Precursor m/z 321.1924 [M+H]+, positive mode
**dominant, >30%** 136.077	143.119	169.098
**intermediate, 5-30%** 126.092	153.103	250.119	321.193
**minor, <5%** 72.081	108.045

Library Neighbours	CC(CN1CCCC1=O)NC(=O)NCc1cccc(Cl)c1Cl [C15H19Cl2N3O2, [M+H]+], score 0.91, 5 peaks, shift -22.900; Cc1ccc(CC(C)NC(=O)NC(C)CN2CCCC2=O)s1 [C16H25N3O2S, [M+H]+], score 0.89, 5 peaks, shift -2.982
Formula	C16H24N4O3
Fragments	250.119 C12H16N3O3+; 169.098 C8H13N2O2+; 153.103 C8H13N2O+; 143.119 C7H15N2O+; 136.077 C8H10NO+; 126.092 C7H12NO+; 108.045 C6H6NO+
Groups	amide; urea; pyridine; pyrrolidine
Smiles	C(CNC(=O)NCc1cccnc1OCC)C(=O)N1CCCC1
Instrument	Bruker timsTOF Pro 2
Collision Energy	20 eV
Ccs	180.0
